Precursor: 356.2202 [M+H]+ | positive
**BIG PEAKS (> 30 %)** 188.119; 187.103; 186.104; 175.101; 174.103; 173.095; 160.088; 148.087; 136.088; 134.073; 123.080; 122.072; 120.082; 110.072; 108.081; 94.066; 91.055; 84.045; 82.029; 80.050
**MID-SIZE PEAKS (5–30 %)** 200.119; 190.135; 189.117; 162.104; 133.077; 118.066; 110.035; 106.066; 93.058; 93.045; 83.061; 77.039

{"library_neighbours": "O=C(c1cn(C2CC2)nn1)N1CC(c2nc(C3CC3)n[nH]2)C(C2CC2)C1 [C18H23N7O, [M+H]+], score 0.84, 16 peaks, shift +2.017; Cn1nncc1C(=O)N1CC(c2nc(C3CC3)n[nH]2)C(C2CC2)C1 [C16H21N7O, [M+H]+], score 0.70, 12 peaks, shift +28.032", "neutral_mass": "355.2121", "formula": "C18H25N7O", "smiles": "CCn1nnc(C)c1C(=O)N1CC(c2nc(C3CC3)n[nH]2)C(C2CC2)C1", "instrument": "Bruker timsTOF Pro 2", "collision_energy": "60 eV", "ccs": "190.8"}
